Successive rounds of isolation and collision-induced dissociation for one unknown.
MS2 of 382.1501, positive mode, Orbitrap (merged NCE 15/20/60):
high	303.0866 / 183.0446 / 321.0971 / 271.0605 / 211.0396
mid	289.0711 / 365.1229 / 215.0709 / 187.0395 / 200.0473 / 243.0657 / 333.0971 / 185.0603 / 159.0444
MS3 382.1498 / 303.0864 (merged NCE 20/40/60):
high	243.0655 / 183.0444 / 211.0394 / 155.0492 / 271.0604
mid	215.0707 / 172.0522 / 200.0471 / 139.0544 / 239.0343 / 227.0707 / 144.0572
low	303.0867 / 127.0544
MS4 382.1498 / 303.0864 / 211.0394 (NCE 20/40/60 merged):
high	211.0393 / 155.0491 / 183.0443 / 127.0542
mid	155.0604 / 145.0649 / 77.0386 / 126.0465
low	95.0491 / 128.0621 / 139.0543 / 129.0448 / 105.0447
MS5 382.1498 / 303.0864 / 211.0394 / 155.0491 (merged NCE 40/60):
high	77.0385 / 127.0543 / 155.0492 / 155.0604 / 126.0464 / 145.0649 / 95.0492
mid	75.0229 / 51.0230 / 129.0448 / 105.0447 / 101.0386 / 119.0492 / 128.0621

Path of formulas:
C18H24NO8+, minus C2H9NO2 gives C16H15O6+, minus C3H8O3 gives C13H7O3+, minus C2O2 gives C11H7O+
{"adduct": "[M+NH4]+", "formula": "C18H20O8", "smiles": "O(C)C(=O)C1(O)c2cccc(O)c2C(=O)C12CC(CC(=O)OC)OC2C"}
